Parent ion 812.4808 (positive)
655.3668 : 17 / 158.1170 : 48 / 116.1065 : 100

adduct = [M+H]+
formula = C43H65N5O10
fragments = 158.1170 C8H16NO2+, 116.1065 C6H14NO+
class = Organooxygen compounds / Carbohydrates and carbohydrate conjugates
groups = lactone; ketone; alcohol; methoxy; tertiary amine; carbamate; pyridine
name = Telithromycin
smiles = CCC1OC(=O)C(C)C(=O)C(C)C(OC2OC(C)CC(N(C)C)C2O)C(C)(OC)CC(C)C(=O)C(C)C2N(CCCCn3cnc(-c4cccnc4)c3)C(=O)OC12C
instrument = Orbitrap ID-X
collision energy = NCE 20
